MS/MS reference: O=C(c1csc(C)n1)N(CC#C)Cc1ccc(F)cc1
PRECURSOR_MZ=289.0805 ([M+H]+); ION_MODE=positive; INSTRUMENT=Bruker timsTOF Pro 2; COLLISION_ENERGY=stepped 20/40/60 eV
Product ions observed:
83.030 = 10
109.045 = 100
126.002 = 9
137.077 = 3
147.061 = 3
289.081 = 4
Ion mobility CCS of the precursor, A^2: 163.7
